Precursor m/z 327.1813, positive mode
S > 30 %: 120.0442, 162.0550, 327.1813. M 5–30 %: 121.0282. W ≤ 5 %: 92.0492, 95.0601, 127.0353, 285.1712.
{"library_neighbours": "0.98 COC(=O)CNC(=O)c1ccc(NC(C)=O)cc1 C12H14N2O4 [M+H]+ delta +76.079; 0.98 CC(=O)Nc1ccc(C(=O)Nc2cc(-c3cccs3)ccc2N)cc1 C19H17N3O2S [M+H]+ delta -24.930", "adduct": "[M+H]+", "neutral_mass": "326.1743", "formula": "C18H22N4O2", "fragments": "162.0550 C9H8NO2+; 120.0442 C7H6NO+; 95.0601 C5H7N2+", "smiles": "CC(=O)Nc1ccc(C(=O)N2CCCC(c3cnn(C)c3)C2)cc1", "instrument": "Orbitrap ID-X", "collision_energy": "merged NCE 20/30/60"}
